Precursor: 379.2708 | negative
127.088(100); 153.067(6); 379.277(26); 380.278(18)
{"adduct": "[M-H]-", "candidate_formulas": "C20H36N4O3 (-1.7 ppm), C18H41N2O4P (-6.1 ppm), C16H40N6S2 (+6.5 ppm), C23H40O2S (+8.3 ppm); 20 CHNOPSFCl formulas within 10 ppm", "formula": "C20H36N4O3", "fragments": "153.067 C7H9N2O2-, 127.088 C6H11N2O-", "rdbe": "5", "groups": "amide; tertiary amine; urea; morpholine", "smiles": "C1(C)(C)CN(C2(CNC(=O)NCCNC(=O)C3CC3)CCCCC2)CCO1", "instrument": "Bruker timsTOF Pro 2", "collision_energy": "stepped 20/40/60 eV", "ccs": "198.2"}
